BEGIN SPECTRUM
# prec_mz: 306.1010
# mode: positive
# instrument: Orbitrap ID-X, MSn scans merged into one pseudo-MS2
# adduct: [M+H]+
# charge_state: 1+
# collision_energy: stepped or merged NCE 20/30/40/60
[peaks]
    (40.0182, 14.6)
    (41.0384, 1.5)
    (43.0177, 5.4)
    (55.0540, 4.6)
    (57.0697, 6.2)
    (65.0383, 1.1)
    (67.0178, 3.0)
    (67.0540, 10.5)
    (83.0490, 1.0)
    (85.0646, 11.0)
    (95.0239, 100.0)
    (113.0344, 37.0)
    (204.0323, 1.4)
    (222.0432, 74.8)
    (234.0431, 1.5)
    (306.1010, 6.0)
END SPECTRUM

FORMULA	C15H16ClN3O2
DIAGNOSTIC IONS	57.0697 = butyl cation
SMILES	O=C(Nc1cccc(Cl)c1)c1ccnn1C1CCOCC1
